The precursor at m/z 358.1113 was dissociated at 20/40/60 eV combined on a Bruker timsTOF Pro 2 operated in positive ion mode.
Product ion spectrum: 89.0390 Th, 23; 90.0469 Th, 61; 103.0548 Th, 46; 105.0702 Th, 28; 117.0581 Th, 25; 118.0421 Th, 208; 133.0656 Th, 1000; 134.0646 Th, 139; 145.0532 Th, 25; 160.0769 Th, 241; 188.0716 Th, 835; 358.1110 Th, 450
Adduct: [M+H]+
Formula: C19H19NO4S
Smiles: COc1ccc(-c2nc(CS(=O)(=O)c3ccc(C)cc3C)co2)cc1
